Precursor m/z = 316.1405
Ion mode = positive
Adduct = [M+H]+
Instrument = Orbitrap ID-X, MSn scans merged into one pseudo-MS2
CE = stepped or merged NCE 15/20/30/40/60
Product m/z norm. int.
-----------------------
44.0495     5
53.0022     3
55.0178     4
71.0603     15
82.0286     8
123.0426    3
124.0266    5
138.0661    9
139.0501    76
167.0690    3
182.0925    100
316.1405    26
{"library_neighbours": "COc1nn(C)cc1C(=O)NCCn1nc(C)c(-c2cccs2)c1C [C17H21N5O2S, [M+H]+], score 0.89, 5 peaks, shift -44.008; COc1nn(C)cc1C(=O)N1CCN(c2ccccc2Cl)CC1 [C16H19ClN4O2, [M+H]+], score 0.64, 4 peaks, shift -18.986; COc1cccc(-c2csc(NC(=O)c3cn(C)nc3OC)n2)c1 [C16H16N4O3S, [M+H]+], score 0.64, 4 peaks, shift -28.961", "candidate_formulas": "C15H17N5O3 (+0.3 ppm), C12H26FNO3S2 (-1.9 ppm), C10H20F3N5OS (-2.7 ppm), C13H22N3O4P (-5.0 ppm); 19 CHNOPSFCl formulas within 5 ppm", "formula": "C15H17N5O3", "groups": "amide; methoxy; furan; pyrazole", "smiles": "COc1nn(C)cc1C(=O)NCCn1cc(-c2ccco2)cn1"}
